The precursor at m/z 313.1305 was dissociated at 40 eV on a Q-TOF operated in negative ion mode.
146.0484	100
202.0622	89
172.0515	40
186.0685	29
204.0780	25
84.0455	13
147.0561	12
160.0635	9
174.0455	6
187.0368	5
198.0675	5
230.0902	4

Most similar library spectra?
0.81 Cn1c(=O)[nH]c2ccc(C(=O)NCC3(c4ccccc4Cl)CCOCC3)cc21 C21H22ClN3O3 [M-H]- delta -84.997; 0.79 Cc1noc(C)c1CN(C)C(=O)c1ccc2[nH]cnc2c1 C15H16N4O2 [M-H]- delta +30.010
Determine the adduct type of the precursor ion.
[M-H]-
Molecule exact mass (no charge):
314.1379
Formula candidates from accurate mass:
C16H18N4O3 (-0.4 ppm), C12H26O7S (-6.8 ppm), C16H23FO3S (+8.2 ppm), C8H23ClN8OS (-8.4 ppm); 41 CHNOPSFCl formulas within 10 ppm
Give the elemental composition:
C16H18N4O3
Assign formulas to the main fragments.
204.0780 C10H10N3O2-; 202.0622 C10H8N3O2-; 198.0675 C11H8N3O-; 186.0685 C10H8N3O-; 172.0515 C9H6N3O-; 147.0561 C8H7N2O-; 146.0484 C8H6N2O-; 84.0455 C4H6NO-
SMILES:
CCc1nocc1CN(C)C(=O)c1ccc2[nH]c(=O)n(C)c2c1
